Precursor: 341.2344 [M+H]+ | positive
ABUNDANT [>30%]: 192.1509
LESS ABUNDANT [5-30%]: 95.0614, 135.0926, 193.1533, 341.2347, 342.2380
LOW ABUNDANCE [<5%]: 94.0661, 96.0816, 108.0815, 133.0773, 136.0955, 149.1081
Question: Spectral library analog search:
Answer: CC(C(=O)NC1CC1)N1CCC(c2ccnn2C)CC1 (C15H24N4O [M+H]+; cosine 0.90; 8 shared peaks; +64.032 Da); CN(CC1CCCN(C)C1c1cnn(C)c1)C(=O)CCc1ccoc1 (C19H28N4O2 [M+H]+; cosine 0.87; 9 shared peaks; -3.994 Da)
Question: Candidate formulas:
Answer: C20H28N4O (+2.4 ppm), C10H29FN10S (-3.0 ppm), C20H36S2 (+3.8 ppm), C12H32N6O3S (+4.3 ppm); 20 CHNOPSFCl formulas within 10 ppm
Question: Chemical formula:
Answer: C20H28N4O
Question: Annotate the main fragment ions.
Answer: 192.1509 C11H18N3+; 135.0926 C8H11N2+; 95.0614 C5H7N2+
Question: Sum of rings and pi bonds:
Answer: 9
Question: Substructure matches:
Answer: amide; tertiary amine; benzene ring; pyrrolidine; pyrazole
Question: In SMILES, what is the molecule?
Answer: Cc1ccc(C)c(NC(=O)C(C)N2CCC(Cc3cnn(C)c3)C2)c1
Question: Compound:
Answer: N-(2,5-dimethylphenyl)-2-{3-[(1-methyl-1H-pyrazol-4-yl)methyl]pyrrolidin-1-yl}propanamide
Question: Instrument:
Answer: Bruker timsTOF Pro 2
Question: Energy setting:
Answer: 20/40/60 eV combined
Question: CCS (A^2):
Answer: 183.4
